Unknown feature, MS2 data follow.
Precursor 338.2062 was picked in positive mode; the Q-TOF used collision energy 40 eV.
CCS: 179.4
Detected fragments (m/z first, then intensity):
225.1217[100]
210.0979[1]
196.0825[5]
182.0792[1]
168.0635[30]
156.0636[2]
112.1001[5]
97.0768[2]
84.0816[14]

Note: [M+H]+ assumed; M = 338.2062 - 1.0073 = 337.1989 Da.
Accurate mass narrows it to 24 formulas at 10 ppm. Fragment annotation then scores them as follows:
C15H26F3N3O2 +3.6 ppm, 100%
C17H27N3O4 -3.7 ppm, 100%
C13H23N9O2 +4.3 ppm, 100%
C13H31N5OS2 +5.7 ppm, 100%
C18H25F2N3O +7.0 ppm, 100%
Fragments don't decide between C15H26F3N3O2 and C17H27N3O4 here. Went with C15H26F3N3O2 (+3.6 ppm, RDBE 3).
The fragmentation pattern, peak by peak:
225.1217 C9H16F3N2O+, loss of C6H11NO
196.0825 C7H11F3N2O+, loss of C8H16NO
168.0635 C6H9F3NO+, loss of C9H18N2O
112.1001 C6H12N2+, loss of C9H15F3NO2
84.0816 C5H10N+, loss of C10H17F3N2O2; tetrahydropyridinium (piperidine type)
Pieces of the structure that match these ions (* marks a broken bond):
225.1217 *C(C)N1CCN(CC(O)C(F)(F)F)CC1
196.0825 *N1CCN(CC(O)C(F)(F)F)CC1
112.1001 *C(C)N1CCN(*)CC1
84.0816 *N1CCCCC1
We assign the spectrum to 1-(piperidin-1-yl)-2-[4-(3,3,3-trifluoro-2-hydroxypropyl)piperazin-1-yl]propan-1-one, formula C15H26F3N3O2, SMILES CC(C(=O)N1CCCCC1)N1CCN(CC(O)C(F)(F)F)CC1.
